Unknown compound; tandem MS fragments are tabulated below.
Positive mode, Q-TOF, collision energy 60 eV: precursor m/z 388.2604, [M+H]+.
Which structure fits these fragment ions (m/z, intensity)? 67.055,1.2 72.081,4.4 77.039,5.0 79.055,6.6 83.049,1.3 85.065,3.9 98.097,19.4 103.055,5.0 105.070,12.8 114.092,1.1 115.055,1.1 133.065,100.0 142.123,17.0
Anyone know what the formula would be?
C22H33N3O3
What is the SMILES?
CCN(CC(=O)N1CCN(Cc2ccc3c(c2)CCO3)CC1)CC1CCCO1
